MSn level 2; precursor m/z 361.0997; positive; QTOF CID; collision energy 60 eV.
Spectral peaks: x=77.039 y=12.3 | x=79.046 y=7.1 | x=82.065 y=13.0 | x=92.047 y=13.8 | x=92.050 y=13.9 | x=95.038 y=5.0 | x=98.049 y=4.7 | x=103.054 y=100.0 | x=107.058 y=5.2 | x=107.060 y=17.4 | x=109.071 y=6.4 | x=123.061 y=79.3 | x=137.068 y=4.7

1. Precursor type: [M+Na]+
2. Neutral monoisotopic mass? 338.1100
3. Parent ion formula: C16H19FN2NaO3S+
4. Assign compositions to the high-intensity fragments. 123.061 C8H8F+; 107.060 C6H7N2+; 103.054 C8H7+; 77.039 C6H5+
5. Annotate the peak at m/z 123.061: C8H8F+
6. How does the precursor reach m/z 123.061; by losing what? C8H11N2NaO3S
7. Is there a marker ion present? 77.039 = phenyl
8. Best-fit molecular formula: C16H19FN2O3S
9. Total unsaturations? 8
10. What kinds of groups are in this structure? methoxy, aniline nitrogen, sulfonamide, benzene ring, aryl fluoride
11. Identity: N-(4-{[1-(2-fluorophenyl)ethyl]amino}-2-methoxyphenyl)methanesulfonamide
12. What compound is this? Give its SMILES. COc1cc(NC(C)c2ccccc2F)ccc1NS(C)(=O)=O
